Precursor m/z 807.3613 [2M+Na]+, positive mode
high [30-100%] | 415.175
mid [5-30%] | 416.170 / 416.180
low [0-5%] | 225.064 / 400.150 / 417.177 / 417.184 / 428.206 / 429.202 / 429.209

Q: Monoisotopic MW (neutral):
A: 392.1848
Q: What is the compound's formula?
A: C22H24N4O3
Q: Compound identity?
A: N-[4-({[2-(5-methoxy-1H-indol-3-yl)ethyl]carbamoyl}amino)phenyl]cyclopropanecarboxamide
Q: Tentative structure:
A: COc1ccc2[nH]cc(CCNC(=O)Nc3ccc(NC(=O)C4CC4)cc3)c2c1
Q: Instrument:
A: Bruker timsTOF Pro 2
Q: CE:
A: 60 eV
Q: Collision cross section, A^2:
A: 269.2
